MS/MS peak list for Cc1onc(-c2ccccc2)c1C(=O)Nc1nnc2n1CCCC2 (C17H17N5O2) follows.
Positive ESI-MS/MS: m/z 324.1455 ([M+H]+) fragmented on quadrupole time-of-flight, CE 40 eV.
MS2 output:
Big peaks, 30-100%	144.045
Mid-size peaks, 5-30%	165.078; 139.099; 116.050; 77.039
Ion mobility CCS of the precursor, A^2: 172.3
